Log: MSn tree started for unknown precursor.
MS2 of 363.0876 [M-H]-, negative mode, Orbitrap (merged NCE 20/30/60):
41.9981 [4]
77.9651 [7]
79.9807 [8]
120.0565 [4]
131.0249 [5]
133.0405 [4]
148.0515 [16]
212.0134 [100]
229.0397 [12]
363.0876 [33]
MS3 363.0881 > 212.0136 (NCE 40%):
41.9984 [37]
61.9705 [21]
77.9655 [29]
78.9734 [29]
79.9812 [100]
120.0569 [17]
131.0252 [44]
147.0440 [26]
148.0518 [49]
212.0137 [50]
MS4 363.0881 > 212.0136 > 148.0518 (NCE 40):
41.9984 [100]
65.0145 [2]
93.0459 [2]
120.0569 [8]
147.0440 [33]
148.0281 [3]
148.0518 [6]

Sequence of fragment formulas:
C14H15N6O4S- -(C7H9N3O)-> C7H6N3O3S- -(O2S)-> C7H6N3O-
1. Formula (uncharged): C14H16N6O4S
2. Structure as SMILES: O=c1[nH]c2ccc(S(=O)(=O)NCc3nc(C4CCCO4)n[nH]3)cc2[nH]1
